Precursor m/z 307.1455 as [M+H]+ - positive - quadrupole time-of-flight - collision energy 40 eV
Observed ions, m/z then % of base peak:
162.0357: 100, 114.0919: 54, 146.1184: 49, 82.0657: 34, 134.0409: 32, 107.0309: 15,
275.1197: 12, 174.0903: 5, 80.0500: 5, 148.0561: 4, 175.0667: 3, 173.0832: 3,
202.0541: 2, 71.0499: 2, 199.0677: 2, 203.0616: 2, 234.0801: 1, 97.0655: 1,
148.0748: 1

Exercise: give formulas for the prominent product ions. 275.1197 C15H16FN2O2+, 175.0667 C10H8FN2+, 162.0357 C9H5FNO+, 146.1184 C7H16NO2+, 134.0409 C8H5FN+, 114.0919 C6H12NO+, 82.0657 C5H8N+, 80.0500 C5H6N+. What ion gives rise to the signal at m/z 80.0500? C5H6N+. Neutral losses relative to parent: CH4O (methanol) to 275.1197. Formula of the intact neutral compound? C16H19FN2O3. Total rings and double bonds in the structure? 8. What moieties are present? amide; methoxy; benzene ring; indole; pyrrolidine; aryl fluoride. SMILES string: COCC1CC(OC)CN1C(=O)c1cc2c(F)cccc2[nH]1.
